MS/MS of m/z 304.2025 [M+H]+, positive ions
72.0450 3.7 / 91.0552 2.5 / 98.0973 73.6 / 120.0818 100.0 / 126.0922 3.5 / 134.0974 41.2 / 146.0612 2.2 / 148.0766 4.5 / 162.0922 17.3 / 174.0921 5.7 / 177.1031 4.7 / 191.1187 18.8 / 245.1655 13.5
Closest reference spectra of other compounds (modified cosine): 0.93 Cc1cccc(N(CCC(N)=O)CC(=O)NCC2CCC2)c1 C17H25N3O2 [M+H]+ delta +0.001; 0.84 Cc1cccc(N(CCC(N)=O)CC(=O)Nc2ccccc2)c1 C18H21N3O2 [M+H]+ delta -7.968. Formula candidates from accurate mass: C17H25N3O2 (+1.8 ppm), C16H30ClNO2 (-4.2 ppm), C10H22FN9O (+6.9 ppm); 10 CHNOPSFCl formulas within 10 ppm. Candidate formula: C17H25N3O2. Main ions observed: 191.1187 C11H15N2O+; 162.0922 C10H12NO+; 134.0974 C9H12N+; 120.0818 C8H10N+; 98.0973 C6H12N+. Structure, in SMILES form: c1ccc(N(CCC(N)=O)CC(=O)NC2CCCC2)cc1C. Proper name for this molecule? 3-{[(cyclopentylcarbamoyl)methyl](3-methylphenyl)amino}propanamide. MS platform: Bruker timsTOF Pro 2. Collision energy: 40 eV. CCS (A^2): 178.8.
